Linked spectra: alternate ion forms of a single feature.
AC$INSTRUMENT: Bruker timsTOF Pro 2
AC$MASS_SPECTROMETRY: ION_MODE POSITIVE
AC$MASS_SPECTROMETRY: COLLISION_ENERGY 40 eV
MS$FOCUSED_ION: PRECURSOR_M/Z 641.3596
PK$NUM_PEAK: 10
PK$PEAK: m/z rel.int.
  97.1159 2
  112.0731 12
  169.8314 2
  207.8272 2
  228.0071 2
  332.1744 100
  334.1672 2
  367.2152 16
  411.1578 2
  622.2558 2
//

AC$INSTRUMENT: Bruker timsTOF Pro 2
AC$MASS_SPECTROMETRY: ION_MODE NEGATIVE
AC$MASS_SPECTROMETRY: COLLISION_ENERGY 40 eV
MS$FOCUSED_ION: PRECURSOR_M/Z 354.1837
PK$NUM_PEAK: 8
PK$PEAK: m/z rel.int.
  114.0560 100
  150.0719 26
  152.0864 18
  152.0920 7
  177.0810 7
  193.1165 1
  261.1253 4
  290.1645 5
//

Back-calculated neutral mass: 309.1852 from 641.3596 as [2M+Na]+; 309.1855 from 354.1837 as [M+HCOO]-.
- Candidate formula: C16H24FN3O2
- Formula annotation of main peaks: from the [2M+Na]+ precursor, 332.1744 C16H24FN3NaO2+; 112.0731 C4H11NNaO+
- Candidate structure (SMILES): CCC(CO)NC(=O)NC1CCCN(c2cccc(F)c2)C1
